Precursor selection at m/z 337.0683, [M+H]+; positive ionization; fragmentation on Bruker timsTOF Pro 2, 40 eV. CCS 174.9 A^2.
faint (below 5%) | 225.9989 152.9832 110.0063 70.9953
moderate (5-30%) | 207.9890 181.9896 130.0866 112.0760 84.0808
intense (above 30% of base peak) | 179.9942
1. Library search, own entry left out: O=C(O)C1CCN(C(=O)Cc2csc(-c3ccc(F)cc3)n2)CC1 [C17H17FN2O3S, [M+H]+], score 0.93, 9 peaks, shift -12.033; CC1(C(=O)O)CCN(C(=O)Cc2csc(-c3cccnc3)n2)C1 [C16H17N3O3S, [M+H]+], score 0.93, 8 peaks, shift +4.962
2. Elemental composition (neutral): C15H16N2O3S2
3. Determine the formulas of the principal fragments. 207.9890 C9H6NOS2+; 179.9942 C8H6NS2+; 130.0866 C6H12NO2+; 112.0760 C6H10NO+; 110.0063 C5H4NS+; 84.0808 C5H10N+
4. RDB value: 9
5. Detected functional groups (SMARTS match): carboxylic acid; amide; piperidine; thiophene; thiazole
6. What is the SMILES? O=C(O)C1CCCN(C(=O)Cc2csc(-c3cccs3)n2)C1
